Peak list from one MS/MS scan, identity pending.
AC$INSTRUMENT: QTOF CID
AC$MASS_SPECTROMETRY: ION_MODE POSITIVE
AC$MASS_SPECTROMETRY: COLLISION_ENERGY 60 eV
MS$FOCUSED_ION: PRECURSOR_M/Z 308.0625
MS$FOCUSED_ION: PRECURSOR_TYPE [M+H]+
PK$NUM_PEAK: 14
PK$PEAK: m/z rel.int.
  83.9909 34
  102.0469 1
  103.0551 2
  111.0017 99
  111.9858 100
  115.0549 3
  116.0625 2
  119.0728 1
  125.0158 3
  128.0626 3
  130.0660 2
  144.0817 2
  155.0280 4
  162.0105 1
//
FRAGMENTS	111.9858 C4H2NOS+; 111.0017 C4H3N2S+; 83.9909 C3H2NS+
DIAGNOSTIC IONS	125.0158 = chlorobenzyl
FORMULA	C14H14ClN3OS
RDBE	9
GROUPS	amide; secondary amine; benzene ring; piperazine; thiazole; aryl chloride
SMILES	O=C(c1cscn1)N1CCNCC1c1cccc(Cl)c1
